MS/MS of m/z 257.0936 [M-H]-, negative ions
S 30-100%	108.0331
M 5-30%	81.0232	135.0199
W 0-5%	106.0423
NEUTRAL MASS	258.1004
FORMULA	C14H14N2O3
PRECURSOR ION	C14H13N2O3-
GROUPS	amide; methoxy; benzene ring; pyridine
SMILES	Cc1cc(OC)ccc1C(=O)Nc1cnccc1O
INSTRUMENT	Bruker timsTOF Pro 2
COLLISION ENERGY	60 eV
CCS	162.1
